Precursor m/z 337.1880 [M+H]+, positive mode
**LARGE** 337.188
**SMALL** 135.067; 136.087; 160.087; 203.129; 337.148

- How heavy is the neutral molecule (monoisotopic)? 336.1811
- Which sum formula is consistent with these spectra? C17H20N8
- Any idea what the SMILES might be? Cc1ccnc(N2CC3CN(c4cc(C)nc5ncnn45)CC3C2)n1
- Instrument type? Orbitrap ID-X
- Energy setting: NCE 20
